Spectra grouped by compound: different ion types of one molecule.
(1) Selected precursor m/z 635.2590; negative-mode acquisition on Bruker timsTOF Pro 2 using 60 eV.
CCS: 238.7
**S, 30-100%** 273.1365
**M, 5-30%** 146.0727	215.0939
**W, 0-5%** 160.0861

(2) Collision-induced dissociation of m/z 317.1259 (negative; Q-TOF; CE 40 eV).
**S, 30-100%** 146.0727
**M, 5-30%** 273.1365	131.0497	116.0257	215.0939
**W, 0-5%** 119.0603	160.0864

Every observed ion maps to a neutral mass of 318.1331 from 635.2590 as [2M-H]-; 318.1332 from 317.1259 as [M-H]-.
- Formula: C15H18N4O4
- Assigned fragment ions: from the [M-H]- precursor, 273.1365 C14H17N4O2-; 215.0939 C11H11N4O-; 146.0727 C8H8N3-
- Suggested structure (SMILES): Cc1cc(C(=O)N2CCOCC2CC(=O)O)c2cnn(C)c2n1
